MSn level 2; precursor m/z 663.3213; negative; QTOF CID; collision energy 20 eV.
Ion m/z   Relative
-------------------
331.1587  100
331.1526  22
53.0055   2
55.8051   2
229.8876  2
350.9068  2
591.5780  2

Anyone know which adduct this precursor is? [2M-H]-. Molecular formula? C20H20N4O. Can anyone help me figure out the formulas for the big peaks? 331.1587 C20H19N4O-. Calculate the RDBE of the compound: 13. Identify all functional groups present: amide, benzene ring. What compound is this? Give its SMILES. CC(C(=O)Nc1cccc(-c2nc(C3CC3)n[nH]2)c1)c1ccccc1.
